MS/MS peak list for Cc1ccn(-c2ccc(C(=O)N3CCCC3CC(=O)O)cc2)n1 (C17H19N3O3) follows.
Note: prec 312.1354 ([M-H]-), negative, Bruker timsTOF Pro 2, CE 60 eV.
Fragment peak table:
mass/charge	relative abundance	Ion
142.0538	1.00	C9H6N2-
81.0462	0.36	C4H5N2-
157.0778	0.29	C10H9N2-
116.0513	0.09	C8H6N-
141.0454	0.07	C9H5N2-
90.0350	0.02	C6H4N-
CCS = 188.2
